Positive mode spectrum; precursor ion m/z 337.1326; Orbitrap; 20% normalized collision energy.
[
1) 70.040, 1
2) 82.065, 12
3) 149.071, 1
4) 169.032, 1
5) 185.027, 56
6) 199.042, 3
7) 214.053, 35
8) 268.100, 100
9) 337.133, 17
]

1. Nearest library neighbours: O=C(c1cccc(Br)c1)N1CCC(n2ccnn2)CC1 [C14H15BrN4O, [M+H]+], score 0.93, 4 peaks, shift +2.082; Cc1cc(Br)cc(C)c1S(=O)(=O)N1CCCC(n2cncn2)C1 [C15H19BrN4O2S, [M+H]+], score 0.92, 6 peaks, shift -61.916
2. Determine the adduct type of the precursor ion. [M+H]+
3. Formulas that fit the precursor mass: C15H20N4O3S (-0.9 ppm), C18H16F4N2 (+1.1 ppm), C10H21ClN8OS (+1.7 ppm), C16H26Cl2O3 (-1.7 ppm), C10H23F3N4OS2 (-3.6 ppm); 30 CHNOPSFCl formulas within 5 ppm
4. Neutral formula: C15H20N4O3S
5. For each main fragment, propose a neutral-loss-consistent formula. 268.100 C13H18NO3S+, 214.053 C9H12NO3S+, 185.027 C8H9O3S+, 82.065 C5H8N+
6. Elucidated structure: CCOc1ccc(S(=O)(=O)N2CCC(n3ccnn3)CC2)cc1
